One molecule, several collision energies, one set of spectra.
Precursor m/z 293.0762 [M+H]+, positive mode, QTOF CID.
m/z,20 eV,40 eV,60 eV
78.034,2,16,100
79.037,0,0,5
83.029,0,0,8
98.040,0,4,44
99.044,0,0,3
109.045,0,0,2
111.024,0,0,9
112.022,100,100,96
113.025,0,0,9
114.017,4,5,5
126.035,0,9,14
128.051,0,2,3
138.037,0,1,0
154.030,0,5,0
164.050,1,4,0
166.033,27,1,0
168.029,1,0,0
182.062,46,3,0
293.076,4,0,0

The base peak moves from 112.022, C5H6NS+, at the lowest energy to 78.034, C5H4N+, at the highest.
Fragments	182.062 C9H9FNO2+; 126.035 C6H5FNO+; 112.022 C5H6NS+; 98.040 C5H5FN+; 78.034 C5H4N+
Formula	C14H13FN2O2S
Smiles	O=C(CCSc1ccccn1)Nc1cc(F)ccc1O
